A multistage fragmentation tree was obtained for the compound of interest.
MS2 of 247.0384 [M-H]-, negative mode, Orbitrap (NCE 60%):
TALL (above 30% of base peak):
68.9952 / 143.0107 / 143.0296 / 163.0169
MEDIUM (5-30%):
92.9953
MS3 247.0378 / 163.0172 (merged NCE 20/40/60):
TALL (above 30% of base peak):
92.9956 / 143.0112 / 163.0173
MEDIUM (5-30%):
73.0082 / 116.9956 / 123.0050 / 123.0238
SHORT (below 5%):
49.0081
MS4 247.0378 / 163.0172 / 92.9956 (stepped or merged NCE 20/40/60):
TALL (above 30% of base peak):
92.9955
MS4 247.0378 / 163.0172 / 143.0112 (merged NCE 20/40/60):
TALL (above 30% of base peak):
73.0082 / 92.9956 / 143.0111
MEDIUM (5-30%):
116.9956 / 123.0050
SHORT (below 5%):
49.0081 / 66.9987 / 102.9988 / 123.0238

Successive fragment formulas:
C11H7F4O2-, minus C4H4O2 gives C7H3F4-, minus FH gives C7H2F3-
{"formula": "C11H8F4O2", "smiles": "O=C(O)C1(c2cc(F)cc(C(F)(F)F)c2)CC1"}
